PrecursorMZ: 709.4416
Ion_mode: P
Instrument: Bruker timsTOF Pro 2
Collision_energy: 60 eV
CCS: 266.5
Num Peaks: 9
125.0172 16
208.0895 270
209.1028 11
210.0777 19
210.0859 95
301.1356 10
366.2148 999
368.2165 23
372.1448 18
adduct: [2M+Na]+
neutral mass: 343.2260
formula: C20H29N3O2
fragments: 366.2148 C20H29N3NaO2+
rdbe: 8
smiles: C1CC1c1ncc(C(=O)N(C)C2CC(OCC)C23CCCCC3)cn1
